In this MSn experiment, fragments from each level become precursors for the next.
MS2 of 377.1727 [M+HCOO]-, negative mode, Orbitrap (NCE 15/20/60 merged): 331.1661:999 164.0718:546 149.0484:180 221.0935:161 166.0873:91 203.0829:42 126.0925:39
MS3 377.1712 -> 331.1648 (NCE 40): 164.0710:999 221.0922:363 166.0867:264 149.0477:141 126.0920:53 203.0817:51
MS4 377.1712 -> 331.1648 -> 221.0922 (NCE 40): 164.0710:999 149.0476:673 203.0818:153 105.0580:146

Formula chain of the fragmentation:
C19H25N2O6- -(CH2O2)-> C18H23N2O4- -(C7H10O)-> C11H13N2O3-
formula	C18H24N2O4
smiles	COC(=O)c1ccc(NC(=O)CNC(=O)C2CCCCC2)c(C)c1
